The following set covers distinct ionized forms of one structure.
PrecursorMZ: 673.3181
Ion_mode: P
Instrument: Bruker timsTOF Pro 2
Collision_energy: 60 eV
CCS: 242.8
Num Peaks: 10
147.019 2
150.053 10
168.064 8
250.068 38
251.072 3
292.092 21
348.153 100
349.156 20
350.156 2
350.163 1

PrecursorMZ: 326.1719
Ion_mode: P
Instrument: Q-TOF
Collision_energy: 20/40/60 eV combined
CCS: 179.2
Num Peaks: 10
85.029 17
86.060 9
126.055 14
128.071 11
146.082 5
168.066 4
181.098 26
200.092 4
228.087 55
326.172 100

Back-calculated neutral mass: 325.1644 from 673.3181 as [2M+Na]+; 325.1646 from 326.1719 as [M+H]+.
Elemental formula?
C15H23N3O5
Formula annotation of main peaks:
from the [M+H]+ precursor, 181.098 C9H13N2O2+; 128.071 C6H10NO2+; 126.055 C6H8NO2+; 86.060 C4H8NO+; 85.029 C4H5O2+
Proposed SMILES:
CC(C)(C)c1noc(CCC(=O)N2CCOC(CC(=O)O)C2)n1
